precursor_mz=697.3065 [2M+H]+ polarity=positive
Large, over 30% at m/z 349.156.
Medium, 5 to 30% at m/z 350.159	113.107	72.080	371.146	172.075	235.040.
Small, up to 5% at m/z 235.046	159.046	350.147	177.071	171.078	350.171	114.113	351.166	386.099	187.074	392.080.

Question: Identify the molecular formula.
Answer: C18H24N2O3S
Question: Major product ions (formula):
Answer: 113.107 C6H13N2+; 72.080 C4H10N+
Question: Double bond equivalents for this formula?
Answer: 8
Question: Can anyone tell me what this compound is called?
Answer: 1-[(4-ethoxynaphthalen-1-yl)sulfonyl]-4-ethylpiperazine
Question: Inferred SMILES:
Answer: S(=O)(=O)(c1ccc(OCC)c2ccccc12)N1CCN(CC)CC1
Question: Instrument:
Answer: Bruker timsTOF Pro 2
Question: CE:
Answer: 20/40/60 eV combined
Question: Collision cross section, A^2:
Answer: 267.5
